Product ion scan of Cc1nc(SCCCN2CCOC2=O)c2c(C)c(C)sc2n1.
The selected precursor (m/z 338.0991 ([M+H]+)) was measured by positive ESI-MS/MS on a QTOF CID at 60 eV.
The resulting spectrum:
High (30-100%): 100.040 128.071
Mid (5-30%): 177.048
Low (0-5%): 84.081 150.038
